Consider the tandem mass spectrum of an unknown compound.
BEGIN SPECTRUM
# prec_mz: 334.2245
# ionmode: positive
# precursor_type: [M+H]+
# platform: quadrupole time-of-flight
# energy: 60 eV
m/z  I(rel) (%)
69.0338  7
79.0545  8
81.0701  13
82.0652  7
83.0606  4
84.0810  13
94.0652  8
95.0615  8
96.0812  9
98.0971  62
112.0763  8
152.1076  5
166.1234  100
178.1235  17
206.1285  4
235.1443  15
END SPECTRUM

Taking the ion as [M+H]+, the neutral mass is 334.2245 - 1.0073 = 333.2172 Da.
Elemental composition C17H27N5O2 (+2.2 ppm, RDBE 7), picked from 13 formulas within 10 ppm.
Given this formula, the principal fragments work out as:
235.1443 C13H19N2O2+, loss of C4H9N3
178.1235 C11H16NO+, loss of C6H12N4O
166.1234 C10H16NO+, loss of C7H12N4O
98.0971 C6H12N+, loss of C11H16N4O2
81.0701 C6H9+, loss of C11H19N5O2
Substructure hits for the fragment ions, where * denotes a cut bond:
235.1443 *CC1CCCCN1C(=O)C1CCCN(C(*)=O)C1
98.0971 *CC1CCCCN1*
The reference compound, Cc1cnn(CC2CCCCN2C(=O)C2CCCN(C(N)=O)C2)c1, has the formula C17H27N5O2.
